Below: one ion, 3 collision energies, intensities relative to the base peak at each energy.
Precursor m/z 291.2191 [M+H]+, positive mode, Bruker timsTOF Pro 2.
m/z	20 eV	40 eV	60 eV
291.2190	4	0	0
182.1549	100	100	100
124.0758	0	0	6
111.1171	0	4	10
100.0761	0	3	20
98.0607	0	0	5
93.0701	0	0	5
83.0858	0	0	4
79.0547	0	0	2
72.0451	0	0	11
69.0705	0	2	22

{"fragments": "182.1549 C11H20NO+, 111.1171 C8H15+, 100.0761 C5H10NO+, 72.0451 C3H6NO+, 69.0705 C5H9+", "formula": "C16H26N4O", "smiles": "CCC1CCC(C(=O)NCCn2cnnc2C2CC2)CC1"}
